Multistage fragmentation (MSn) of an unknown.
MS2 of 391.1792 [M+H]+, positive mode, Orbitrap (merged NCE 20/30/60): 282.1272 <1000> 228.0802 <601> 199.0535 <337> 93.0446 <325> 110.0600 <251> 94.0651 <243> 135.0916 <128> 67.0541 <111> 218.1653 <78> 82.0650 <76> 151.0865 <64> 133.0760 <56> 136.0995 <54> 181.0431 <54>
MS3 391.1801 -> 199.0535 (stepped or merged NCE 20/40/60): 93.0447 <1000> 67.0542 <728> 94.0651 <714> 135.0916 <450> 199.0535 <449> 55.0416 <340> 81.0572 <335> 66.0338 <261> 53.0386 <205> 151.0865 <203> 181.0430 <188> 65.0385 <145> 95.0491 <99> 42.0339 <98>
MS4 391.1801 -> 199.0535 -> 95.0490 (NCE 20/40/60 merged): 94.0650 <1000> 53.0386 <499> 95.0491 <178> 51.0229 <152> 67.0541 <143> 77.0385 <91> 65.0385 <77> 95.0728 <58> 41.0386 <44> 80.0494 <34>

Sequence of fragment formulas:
C19H27N4O3S+ -(C11H16N2O)-> C8H11N2O2S+
{"formula": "C19H26N4O3S", "smiles": "Cc1cccnc1OC1CCN(S(=O)(=O)c2c3c(nn2C)CCCC3)CC1"}
